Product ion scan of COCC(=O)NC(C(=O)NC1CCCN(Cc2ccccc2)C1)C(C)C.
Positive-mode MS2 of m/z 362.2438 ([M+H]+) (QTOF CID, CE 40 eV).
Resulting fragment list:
m/z 82.065 (I 3)[C5H8N+] m/z 84.081 (I 18)[C5H10N+] m/z 86.096 (I 2)[C5H12N+] m/z 91.055 (I 100)[C7H7+] m/z 99.092 (I 2)[C5H11N2+] m/z 112.076 (I 4)[C6H10NO+] m/z 116.108 (I 5)[C6H14NO+] m/z 144.103 (I 36)[C7H14NO2+] m/z 174.128 (I 86)[C12H16N+] m/z 191.155 (I 3)[C12H19N2+] m/z 255.170 (I 3)[C13H23N2O3+] m/z 362.244 (I 3)[C20H32N3O3+]
CCS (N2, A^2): 196.6
